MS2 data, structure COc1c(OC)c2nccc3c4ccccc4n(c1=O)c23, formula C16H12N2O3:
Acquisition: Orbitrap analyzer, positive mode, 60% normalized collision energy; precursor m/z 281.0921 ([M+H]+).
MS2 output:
Peak m/z	rel_int
265.0605	470
263.0447	186
251.0446	340
249.0656	129
237.0655	779
220.0631	165
213.0656	704
195.0550	69
192.0678	908
185.0707	999
182.0838	55
167.0601	395
